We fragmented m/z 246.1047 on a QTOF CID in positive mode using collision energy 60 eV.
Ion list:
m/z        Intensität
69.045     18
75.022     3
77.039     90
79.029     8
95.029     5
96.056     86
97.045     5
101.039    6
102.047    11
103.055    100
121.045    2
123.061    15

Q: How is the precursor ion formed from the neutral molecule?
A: [M+H]+
Q: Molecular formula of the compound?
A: C13H12FN3O
Q: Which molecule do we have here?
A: 2-(2-fluorophenyl)-N-(pyrazin-2-yl)propanamide
Q: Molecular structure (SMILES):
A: CC(C(=O)Nc1cnccn1)c1ccccc1F
